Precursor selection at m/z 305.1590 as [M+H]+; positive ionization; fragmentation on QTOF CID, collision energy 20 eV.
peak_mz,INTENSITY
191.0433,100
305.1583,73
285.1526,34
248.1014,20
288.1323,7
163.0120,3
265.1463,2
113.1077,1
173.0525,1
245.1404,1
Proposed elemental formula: C13H19F3N4O
Proposed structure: CCn1ncc(C(=O)N2CC(C)NC(C)C2)c1C(F)(F)F
Exam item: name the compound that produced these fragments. 1-[1-ethyl-5-(trifluoromethyl)-1H-pyrazole-4-carbonyl]-3,5-dimethylpiperazine
